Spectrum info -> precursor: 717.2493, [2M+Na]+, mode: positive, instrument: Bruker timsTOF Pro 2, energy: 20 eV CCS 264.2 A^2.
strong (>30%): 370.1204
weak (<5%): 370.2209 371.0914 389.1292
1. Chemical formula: C17H21N3O3S
